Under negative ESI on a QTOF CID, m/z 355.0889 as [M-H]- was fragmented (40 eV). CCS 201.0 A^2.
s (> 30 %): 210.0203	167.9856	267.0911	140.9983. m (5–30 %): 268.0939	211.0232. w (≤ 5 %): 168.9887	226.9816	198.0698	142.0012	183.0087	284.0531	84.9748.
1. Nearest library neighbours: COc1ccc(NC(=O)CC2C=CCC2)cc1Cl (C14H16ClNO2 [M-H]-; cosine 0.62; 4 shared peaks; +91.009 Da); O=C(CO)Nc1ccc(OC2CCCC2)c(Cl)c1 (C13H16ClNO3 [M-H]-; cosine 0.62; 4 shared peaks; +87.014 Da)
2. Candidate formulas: C16H21ClN2O3S (+0.1 ppm), C13H16N4O8 (-1.8 ppm), C12H14F2N8OS (-4.9 ppm); 112 CHNOPSFCl formulas within 10 ppm
3. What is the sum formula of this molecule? C16H21ClN2O3S
4. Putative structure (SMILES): CC(=O)N1CSCC1C(=O)Nc1ccc(OCC(C)C)c(Cl)c1
